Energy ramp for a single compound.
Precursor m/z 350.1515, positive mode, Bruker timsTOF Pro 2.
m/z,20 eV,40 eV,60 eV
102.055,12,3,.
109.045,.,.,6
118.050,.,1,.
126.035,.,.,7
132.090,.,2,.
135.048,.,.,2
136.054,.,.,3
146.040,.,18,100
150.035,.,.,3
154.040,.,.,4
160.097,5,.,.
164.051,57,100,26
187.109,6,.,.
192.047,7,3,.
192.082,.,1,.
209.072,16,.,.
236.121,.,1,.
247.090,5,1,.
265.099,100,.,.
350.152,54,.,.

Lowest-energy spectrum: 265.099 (C13H14FN2O3+) on top. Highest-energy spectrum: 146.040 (C9H5FN+) on top.
{"adduct": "[M+H]+", "fragments": "265.099 C13H14FN2O3+, 209.072 C10H10FN2O2+, 164.051 C9H7FNO+, 146.040 C9H5FN+, 102.055 C4H8NO2+", "formula": "C17H20FN3O4", "smiles": "C1C(OC(=O)NC(C)C)CN1C(=O)C1CC(=O)Nc2cc(F)ccc21"}
